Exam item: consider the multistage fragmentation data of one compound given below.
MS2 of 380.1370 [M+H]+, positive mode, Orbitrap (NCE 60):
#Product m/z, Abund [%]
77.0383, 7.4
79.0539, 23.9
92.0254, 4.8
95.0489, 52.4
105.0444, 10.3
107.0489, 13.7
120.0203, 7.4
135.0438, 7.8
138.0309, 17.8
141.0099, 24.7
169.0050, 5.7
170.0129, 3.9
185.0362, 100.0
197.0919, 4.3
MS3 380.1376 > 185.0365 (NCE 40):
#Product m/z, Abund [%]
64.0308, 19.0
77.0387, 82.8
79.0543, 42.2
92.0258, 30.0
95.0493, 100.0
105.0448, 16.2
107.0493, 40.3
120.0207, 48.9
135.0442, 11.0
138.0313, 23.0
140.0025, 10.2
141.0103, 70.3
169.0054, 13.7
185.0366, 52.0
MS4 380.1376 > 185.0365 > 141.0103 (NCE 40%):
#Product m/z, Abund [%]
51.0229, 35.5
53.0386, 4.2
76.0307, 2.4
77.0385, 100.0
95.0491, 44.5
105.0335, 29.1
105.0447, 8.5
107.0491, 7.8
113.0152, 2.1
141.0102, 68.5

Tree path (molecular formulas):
C18H23ClN3O4+ -(C9H13N3O2)-> C9H10ClO2+ -(C2H4O)-> C7H6ClO+
Question: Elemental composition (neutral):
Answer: C18H22ClN3O4
Question: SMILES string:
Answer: COc1cc(CNC(=O)c2n[nH]c3c2CC(C)OC3C)cc(Cl)c1OC
